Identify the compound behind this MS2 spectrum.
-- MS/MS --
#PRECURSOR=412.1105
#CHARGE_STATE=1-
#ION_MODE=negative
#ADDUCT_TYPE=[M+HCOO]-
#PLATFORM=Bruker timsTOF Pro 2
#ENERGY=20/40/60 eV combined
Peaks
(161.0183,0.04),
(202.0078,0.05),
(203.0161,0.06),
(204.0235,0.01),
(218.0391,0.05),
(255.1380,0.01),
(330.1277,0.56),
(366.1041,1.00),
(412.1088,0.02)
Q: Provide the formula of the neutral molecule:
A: C17H22ClN3O2S
Q: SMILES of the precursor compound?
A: Clc1ccc(-c2nn(C)cc2C(=O)NCC2(O)CCCCCC2)s1
